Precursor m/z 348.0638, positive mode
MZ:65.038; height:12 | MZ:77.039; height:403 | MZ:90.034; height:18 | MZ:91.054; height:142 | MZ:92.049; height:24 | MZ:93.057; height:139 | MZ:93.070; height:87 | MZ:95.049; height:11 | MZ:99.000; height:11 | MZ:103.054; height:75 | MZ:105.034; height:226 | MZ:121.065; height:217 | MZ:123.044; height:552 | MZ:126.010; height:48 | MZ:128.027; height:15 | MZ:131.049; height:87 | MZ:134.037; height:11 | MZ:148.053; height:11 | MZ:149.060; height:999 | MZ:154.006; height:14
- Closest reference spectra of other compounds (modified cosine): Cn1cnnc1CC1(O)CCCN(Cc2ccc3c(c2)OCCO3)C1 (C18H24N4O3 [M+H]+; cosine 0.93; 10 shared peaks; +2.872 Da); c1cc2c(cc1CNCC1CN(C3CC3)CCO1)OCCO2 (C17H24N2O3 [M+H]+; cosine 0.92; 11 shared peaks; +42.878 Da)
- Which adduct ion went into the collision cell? [M+H]+
- Proposed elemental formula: C17H14ClNO5
- Do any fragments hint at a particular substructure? 105.034 = benzoyl, 91.054 = benzyl/tropylium, 77.039 = phenyl
- Which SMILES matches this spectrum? Clc1cc(NC(=O)Cc2ccc3c(c2)OCCO3)cc(C(=O)O)c1
- Which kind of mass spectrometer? Bruker timsTOF Pro 2
- Energy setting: 60 eV
- Collision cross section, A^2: 186.2
